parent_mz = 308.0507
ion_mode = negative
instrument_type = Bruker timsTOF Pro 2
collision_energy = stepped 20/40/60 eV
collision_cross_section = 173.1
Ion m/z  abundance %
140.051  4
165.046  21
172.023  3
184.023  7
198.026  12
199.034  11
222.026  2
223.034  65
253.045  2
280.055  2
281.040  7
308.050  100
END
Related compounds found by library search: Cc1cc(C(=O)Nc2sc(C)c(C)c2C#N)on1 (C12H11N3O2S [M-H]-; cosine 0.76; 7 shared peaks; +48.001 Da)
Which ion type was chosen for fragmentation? [M-H]-
Molecular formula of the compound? C16H11N3O2S
Q: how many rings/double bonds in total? 13
In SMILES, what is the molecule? Cc1cc(C(=O)Nc2sc(-c3ccccc3)cc2C#N)on1
